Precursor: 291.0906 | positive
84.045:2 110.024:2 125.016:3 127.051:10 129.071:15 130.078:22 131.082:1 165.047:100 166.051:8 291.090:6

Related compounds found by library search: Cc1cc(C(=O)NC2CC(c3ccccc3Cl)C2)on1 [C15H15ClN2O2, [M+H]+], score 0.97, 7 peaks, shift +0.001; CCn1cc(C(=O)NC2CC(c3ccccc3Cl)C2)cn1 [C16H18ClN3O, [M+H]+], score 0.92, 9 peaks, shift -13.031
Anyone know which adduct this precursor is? [M+H]+
Neutral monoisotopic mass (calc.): 290.0822
State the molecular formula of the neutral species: C15H15ClN2O2
Which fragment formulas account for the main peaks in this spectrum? 165.047 C10H10Cl+; 130.078 C10H10+; 129.071 C10H9+; 127.051 C5H7N2O2+; 125.016 C7H6Cl+
Inferred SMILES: Cc1cnc(C(=O)NC2CC(c3ccc(Cl)cc3)C2)o1
Which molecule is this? 5-methyl-N-[(1r,3r)-3-(4-chlorophenyl)cyclobutyl]-1,3-oxazole-2-carboxamide
Instrument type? Bruker timsTOF Pro 2
Energy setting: 20 eV
CCS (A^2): 178.4
